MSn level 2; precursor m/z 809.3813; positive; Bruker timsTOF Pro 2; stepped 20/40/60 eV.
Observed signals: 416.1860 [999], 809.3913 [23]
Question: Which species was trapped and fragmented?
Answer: [2M+Na]+
Question: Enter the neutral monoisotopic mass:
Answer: 393.1965
Question: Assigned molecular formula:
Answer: C22H24FN5O
Question: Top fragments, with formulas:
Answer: 416.1860 C22H24FN5NaO+
